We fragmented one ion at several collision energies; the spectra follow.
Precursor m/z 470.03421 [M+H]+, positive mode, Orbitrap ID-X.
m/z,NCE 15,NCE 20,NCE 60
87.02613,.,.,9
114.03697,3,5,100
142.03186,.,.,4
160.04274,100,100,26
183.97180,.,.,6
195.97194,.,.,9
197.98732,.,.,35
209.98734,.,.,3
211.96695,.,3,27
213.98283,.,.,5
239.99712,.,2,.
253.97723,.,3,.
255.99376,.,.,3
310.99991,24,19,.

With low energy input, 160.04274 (C6H10NO2S+) is the prominent product ion; with high energy input, 114.03697 (C5H8NS+) is.
Fragments: 211.96695 C9H4Cl2NO+; 197.98732 C9H6Cl2N+; 160.04274 C6H10NO2S+; 114.03697 C5H8NS+
Formula: C19H17Cl2N3O5S
Class: Carboxylic acids and derivatives / Amino acids, peptides, and analogues
Smiles: Cc1onc(-c2c(Cl)cccc2Cl)c1C(=O)NC1C(=O)N2C1SC(C)(C)C2C(=O)O
Name: dicloxacillin
